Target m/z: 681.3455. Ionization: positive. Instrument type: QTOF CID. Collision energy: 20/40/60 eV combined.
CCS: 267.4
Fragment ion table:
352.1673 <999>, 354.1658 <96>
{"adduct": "[2M+Na]+", "formula": "C15H27N3O3S"}
